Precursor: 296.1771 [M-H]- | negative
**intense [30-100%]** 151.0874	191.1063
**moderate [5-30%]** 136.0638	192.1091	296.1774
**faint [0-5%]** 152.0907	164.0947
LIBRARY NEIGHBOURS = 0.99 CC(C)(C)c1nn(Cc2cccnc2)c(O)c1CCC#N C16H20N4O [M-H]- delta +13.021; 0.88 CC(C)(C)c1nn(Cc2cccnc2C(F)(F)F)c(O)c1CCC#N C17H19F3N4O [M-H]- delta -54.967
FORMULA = C18H23N3O
PRECURSOR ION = C18H22N3O-
SMILES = Cc1cccc(Cn2nc(C(C)(C)C)c(CCC#N)c2O)c1
INSTRUMENT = Bruker timsTOF Pro 2
COLLISION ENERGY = 20/40/60 eV combined
CCS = 179.8
